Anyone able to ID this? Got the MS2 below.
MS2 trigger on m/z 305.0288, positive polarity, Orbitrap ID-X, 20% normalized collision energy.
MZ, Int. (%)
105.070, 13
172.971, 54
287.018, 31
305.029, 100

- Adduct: [M+H]+
- What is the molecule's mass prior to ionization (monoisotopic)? 304.0211
- Ion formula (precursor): C14H14BrN2O+
- Fragment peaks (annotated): 287.018 C14H12BrN2+, 172.971 C5H6BrN2+, 105.070 C8H9+
- Elemental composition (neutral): C14H13BrN2O
- Rings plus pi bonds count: 9
- Groups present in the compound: amide; benzene ring; pyridine; aryl bromide
- Any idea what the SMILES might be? Cc1ccccc1CC(=O)Nc1ccc(Br)cn1
- Annotated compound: N-(5-bromopyridin-2-yl)-2-(2-methylphenyl)acetamide
